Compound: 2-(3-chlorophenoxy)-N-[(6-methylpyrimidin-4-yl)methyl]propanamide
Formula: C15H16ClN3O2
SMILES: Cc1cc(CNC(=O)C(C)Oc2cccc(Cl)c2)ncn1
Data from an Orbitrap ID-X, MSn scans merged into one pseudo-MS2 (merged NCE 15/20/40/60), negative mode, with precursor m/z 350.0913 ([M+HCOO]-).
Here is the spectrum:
44.9977[423]
93.0458[83] C5H5N2-
109.0409[45]
126.0117[26]
126.9956[733] C6H4ClO-
196.0880[111]
232.0646[1000] C12H11ClN3-
304.0857[573] C15H15ClN3O2-
